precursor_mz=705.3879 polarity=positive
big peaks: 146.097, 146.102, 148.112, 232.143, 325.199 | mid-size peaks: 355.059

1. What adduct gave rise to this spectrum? [2M+H]+
2. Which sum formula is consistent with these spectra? C20H24N4O2
3. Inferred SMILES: CCn1cnc2c(c1=O)CCN(C1CCCN(c3ccccc3)C1=O)C2
4. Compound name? 3-{3-ethyl-4-oxo-3H,4H,5H,6H,7H,8H-pyrido[3,4-d]pyrimidin-7-yl}-1-phenylpiperidin-2-one
5. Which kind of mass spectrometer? Bruker timsTOF Pro 2
6. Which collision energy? 60 eV
7. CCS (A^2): 247.3
